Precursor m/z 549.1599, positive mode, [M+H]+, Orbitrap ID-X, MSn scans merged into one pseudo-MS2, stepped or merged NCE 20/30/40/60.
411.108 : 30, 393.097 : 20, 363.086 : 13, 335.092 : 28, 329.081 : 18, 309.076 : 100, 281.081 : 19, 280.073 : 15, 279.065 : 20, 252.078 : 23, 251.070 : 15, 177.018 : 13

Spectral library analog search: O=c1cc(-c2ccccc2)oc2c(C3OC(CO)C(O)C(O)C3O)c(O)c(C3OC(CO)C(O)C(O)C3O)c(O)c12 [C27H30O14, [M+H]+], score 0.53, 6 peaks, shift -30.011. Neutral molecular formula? C26H28O13. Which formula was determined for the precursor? C26H29O13+. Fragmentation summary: 411.108 C22H19O8+; 393.097 C22H17O7+; 335.092 C20H15O5+; 309.076 C18H13O5+; 252.078 C16H12O3+. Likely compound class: Phenylpropanoids and polyketides > Flavonoids > Flavonoid glycosides. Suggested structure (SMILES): O=c1cc(-c2ccccc2)oc2c(C3OCC(O)C(O)C3O)c(O)c(C3OC(CO)C(O)C(O)C3O)c(O)c12. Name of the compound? Chrysin 6-C-glucoside 8-C-arabinoside. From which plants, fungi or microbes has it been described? Scutellaria baicalensis.
